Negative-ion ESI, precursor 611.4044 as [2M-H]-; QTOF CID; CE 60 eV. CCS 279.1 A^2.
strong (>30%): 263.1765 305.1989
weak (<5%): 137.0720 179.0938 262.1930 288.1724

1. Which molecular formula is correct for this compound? C16H26N4O2
2. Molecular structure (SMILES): CCCC(C(=O)N1CCC(c2cc(O)nc(N)n2)C1)C(C)C
3. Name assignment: 1-[3-(2-amino-6-hydroxypyrimidin-4-yl)pyrrolidin-1-yl]-2-(propan-2-yl)pentan-1-one
